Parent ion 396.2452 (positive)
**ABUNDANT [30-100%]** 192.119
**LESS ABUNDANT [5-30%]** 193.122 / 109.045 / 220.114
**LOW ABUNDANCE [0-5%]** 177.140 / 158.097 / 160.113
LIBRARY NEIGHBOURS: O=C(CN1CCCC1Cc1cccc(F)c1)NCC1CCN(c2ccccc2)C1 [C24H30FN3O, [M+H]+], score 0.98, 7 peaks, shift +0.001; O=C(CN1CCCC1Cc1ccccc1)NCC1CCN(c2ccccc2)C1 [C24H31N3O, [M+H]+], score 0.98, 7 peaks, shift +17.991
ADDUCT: [M+H]+
NEUTRAL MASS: 395.2373
CANDIDATE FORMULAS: C26H34ClN (-0.1 ppm), C24H30FN3O (+1.6 ppm), C24H33N3S (-4.0 ppm); 37 CHNOPSFCl formulas within 10 ppm
FORMULA: C24H30FN3O
FRAGMENTS: 220.114 C13H15FNO+, 192.119 C12H15FN+, 109.045 C7H6F+
SMILES: O=C(CN1CCCC1Cc1ccc(F)cc1)NCC1CCN(c2ccccc2)C1
INSTRUMENT: Bruker timsTOF Pro 2
COLLISION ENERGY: 40 eV
CCS: 191.9
